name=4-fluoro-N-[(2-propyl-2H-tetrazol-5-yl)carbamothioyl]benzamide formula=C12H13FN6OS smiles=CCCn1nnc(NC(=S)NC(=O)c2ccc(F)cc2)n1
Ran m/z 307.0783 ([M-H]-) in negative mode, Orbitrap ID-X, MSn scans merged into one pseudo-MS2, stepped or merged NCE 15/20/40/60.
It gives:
41.9984: 57
57.9755: 10
66.0096: 8
95.0303: 16
120.0256: 9
138.0355: 37
163.0310: 100
207.0032: 7
